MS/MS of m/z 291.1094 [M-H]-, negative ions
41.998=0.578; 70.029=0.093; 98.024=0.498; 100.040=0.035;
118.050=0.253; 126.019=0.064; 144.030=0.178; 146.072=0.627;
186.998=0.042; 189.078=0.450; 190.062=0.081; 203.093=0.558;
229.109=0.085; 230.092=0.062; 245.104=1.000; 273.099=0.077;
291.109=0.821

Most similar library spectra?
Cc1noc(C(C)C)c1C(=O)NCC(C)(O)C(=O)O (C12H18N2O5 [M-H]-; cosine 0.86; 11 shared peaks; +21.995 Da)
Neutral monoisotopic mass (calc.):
292.1172
What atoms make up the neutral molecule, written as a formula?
C13H16N4O4
What's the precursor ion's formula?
C13H15N4O4-
Fragment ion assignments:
245.104 C12H13N4O2-, 146.072 C8H8N3-, 41.998 CNO-
Notes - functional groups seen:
carboxylic acid; amide; alcohol; pyrazole; pyrimidine
Translate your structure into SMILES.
Cc1cc2ncc(C(=O)NCC(C)(O)C(=O)O)c(C)n2n1
Instrument:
Orbitrap ID-X
Which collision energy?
NCE 30%
